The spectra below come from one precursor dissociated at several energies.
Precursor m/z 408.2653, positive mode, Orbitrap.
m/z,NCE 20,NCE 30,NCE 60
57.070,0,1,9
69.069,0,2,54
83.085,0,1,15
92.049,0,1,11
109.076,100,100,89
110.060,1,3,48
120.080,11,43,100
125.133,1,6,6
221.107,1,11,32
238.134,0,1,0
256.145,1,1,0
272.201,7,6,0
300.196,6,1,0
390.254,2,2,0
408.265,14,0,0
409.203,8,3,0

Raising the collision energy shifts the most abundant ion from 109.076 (C6H9N2+) to 120.080 (C8H10N+).
Give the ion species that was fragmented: [M+H]+. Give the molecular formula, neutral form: C25H33N3O2. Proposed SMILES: C(C)(C)C1CCC(C(=O)NC(Cc2ccccc2)C(=O)NCc2ccccn2)CC1.
